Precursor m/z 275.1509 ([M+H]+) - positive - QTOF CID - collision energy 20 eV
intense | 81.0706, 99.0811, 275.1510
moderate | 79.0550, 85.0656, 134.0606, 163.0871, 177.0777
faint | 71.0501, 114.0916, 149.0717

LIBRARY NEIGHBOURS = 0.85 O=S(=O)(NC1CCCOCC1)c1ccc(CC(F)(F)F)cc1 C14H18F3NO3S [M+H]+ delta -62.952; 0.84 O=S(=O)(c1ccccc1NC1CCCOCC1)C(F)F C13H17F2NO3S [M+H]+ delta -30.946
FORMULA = C14H18N4O2
PRECURSOR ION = C14H19N4O2+
GROUPS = methoxy, benzene ring
SMILES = COc1cccc(-c2nnn(CCC3CCCO3)n2)c1
NAME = 5-(3-methoxyphenyl)-2-[2-(oxolan-2-yl)ethyl]-2H-1,2,3,4-tetrazole
